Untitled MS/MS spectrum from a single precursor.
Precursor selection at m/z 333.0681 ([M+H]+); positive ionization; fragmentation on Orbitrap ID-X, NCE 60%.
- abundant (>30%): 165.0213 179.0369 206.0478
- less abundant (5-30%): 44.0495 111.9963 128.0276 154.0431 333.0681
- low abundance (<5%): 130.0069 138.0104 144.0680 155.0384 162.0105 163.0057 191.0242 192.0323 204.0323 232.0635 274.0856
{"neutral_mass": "332.0611", "fragments": "206.0478 C10H9ClN3+, 165.0213 C8H6ClN2+, 128.0276 C4H6N3S+, 111.9963 C3H2N3S+, 44.0495 C2H6N+", "formula": "C14H13ClN6S", "groups": "aniline nitrogen, benzene ring, piperazine, pyrimidine, aryl chloride", "name": "6-chloro-4-[4-(1,2,5-thiadiazol-3-yl)piperazin-1-yl]quinazoline", "smiles": "Clc1ccc2ncnc(N3CCN(c4cnsn4)CC3)c2c1"}
